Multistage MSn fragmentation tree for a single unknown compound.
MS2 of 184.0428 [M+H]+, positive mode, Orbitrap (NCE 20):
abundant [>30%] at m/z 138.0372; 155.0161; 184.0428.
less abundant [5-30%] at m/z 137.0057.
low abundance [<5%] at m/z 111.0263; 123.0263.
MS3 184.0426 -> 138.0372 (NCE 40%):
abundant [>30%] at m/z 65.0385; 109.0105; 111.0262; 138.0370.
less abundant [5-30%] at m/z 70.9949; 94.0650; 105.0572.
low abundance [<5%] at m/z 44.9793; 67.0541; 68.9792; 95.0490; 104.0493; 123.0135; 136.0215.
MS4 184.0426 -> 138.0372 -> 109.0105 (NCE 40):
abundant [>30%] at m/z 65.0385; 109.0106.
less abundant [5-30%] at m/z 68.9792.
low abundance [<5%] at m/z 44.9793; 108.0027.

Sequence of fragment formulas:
C8H10NO2S+ -(CH2O2)-> C7H8NS+ -(CH3N)-> C6H5S+
{"formula": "C8H9NO2S", "smiles": "O=C(O)C1NCCc2sccc21"}
